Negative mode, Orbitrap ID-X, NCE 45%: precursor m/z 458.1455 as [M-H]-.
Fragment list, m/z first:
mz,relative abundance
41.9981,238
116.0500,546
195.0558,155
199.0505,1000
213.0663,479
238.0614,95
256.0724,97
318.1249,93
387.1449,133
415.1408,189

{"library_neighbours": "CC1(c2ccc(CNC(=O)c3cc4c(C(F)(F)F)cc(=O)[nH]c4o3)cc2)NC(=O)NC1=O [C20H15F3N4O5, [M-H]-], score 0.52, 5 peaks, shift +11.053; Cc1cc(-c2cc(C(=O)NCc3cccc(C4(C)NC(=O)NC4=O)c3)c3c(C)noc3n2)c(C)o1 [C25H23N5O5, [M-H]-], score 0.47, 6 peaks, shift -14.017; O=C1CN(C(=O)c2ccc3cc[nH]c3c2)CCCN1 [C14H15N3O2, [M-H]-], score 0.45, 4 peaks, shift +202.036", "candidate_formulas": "C19H36Cl2NO3PS (-0.6 ppm), C24H21N5O5 (-3.3 ppm), C16H29Cl2F2N7S (-4.9 ppm); 128 CHNOPSFCl formulas within 5 ppm", "formula": "C24H21N5O5", "precursor_ion": "C24H20N5O5-", "fragments": "213.0663 C12H9N2O2-, 199.0505 C11H7N2O2-, 116.0500 C8H6N-", "groups": "amide, imide, urea, benzene ring, indole", "smiles": "CC1(c2cccc(CNC(=O)CN3C(=O)Cn4c(cc5ccccc54)C3=O)c2)NC(=O)NC1=O"}
